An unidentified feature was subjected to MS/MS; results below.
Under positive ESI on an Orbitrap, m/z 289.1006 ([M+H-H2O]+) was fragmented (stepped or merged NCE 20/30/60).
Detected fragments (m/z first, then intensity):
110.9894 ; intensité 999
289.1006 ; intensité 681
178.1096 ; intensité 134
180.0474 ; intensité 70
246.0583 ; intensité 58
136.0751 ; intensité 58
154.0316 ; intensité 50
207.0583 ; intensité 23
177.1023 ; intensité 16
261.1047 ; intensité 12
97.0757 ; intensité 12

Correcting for [M+H-H2O]+, the parent compound comes out at 289.1006 + 17.0033 = 306.1039 Da.
Mass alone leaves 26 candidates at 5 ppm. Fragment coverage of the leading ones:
C15H18N2O3S +0.2 ppm, 100%
C7H20ClFN6O2S -0.7 ppm, 27%
C12H19FN2O4S -3.5 ppm, 99%
C9H19N6O2PS +3.6 ppm, 96%
C12H19FN2O4S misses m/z 261.1047; C15H18N2O3S gets it as C14H17N2OS+.
With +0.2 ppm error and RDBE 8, C15H18N2O3S fits the fragments better than the alternatives.
Fragment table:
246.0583 C13H12NO2S+, loss of C2H5N
180.0474 C9H10NOS+, loss of C6H7NO
178.1096 C10H14N2O+, loss of C5H3OS
154.0316 C7H8NOS+, loss of C8H9NO
136.0751 C8H10NO+, loss of C7H7NOS
110.9894 C5H3OS+, loss of C10H14N2O
Observed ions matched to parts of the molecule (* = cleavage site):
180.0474 *CCN(CC*)C(=O)c1cccs1
178.1096 *C(CN1CCN(*)CC1)c1ccco1
110.9894 *C(=O)c1cccs1
We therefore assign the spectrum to O=C(c1cccs1)N1CCN(CC(O)c2ccco2)CC1, a compound of formula C15H18N2O3S.
Why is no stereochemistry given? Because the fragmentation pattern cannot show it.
